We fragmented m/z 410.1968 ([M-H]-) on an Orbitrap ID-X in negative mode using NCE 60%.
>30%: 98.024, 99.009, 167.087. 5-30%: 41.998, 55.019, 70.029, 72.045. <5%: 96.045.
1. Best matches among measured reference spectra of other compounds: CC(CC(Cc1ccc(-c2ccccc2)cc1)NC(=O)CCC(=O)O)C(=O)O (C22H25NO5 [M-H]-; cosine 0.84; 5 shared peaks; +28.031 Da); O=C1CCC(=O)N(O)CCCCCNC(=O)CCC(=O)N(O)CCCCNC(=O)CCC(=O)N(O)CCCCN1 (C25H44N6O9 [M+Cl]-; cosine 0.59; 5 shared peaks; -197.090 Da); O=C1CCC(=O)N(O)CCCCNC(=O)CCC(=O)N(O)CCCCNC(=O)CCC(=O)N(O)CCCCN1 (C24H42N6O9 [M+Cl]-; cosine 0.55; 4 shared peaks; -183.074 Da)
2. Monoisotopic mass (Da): 411.2046
3. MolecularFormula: C24H29NO5
4. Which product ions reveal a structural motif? 41.998 = cyanate
5. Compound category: Benzene and substituted derivatives / Biphenyls and derivatives
6. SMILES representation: CCOC(=O)C(C)CC(Cc1ccc(-c2ccccc2)cc1)NC(=O)CCC(=O)O
7. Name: Sacubitril
